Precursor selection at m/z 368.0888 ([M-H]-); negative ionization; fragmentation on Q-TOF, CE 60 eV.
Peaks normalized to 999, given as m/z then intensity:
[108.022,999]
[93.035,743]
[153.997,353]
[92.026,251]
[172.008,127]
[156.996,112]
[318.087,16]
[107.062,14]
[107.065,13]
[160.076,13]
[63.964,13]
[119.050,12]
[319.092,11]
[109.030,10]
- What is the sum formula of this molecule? C16H17F2N3O3S
- What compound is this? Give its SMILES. O=S(=O)(NC1CCN(c2ccccn2)C1)c1ccccc1OC(F)F
